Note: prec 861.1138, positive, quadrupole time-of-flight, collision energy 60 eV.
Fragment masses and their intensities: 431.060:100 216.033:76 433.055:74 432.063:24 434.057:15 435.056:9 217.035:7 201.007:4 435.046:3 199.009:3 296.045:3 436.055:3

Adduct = [2M+H]+
Formula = C18H20Cl2N2O4S
Groups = amide; sulfonamide; benzene ring; furan; aryl chloride
Smiles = Cc1oc(S(=O)(=O)N(C)C)cc1C(=O)N1CCc2c(Cl)cc(Cl)cc2C1C
